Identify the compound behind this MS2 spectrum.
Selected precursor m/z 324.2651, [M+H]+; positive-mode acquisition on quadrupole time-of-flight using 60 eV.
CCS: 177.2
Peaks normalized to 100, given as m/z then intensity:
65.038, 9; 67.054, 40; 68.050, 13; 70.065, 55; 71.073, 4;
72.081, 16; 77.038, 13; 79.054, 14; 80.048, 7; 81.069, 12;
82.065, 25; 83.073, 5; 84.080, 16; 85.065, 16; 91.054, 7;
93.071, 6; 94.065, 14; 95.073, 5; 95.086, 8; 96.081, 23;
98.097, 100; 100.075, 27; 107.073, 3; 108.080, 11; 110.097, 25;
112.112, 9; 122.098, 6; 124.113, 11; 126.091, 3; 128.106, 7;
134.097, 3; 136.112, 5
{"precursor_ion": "C18H34N3O2+", "fragments": "100.075 C5H10NO+; 98.097 C6H12N+; 82.065 C5H8N+; 70.065 C4H8N+; 67.054 C5H7+", "formula": "C18H33N3O2", "smiles": "CC1CC(NCC2(CO)COCC3(CCC3)N2C)CN1C1CC1"}
